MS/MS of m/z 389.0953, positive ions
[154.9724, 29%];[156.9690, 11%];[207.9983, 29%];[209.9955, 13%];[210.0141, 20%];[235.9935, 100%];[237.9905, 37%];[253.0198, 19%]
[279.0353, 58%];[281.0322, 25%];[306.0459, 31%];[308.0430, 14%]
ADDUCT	[M+H]+
FORMULA	C17H17ClN6OS
FRAGMENTS	279.0353 C13H12ClN2OS+; 253.0198 C11H10ClN2OS+; 235.9935 C11H7ClNOS+; 210.0141 C10H9ClNS+; 207.9983 C10H7ClNS+
SMILES	C1(n2nnnc2C(C)NC(=O)c2sc(-c3ccc(Cl)cc3)nc2C)CC1
INSTRUMENT	Bruker timsTOF Pro 2
COLLISION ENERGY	40 eV
CCS	200.1
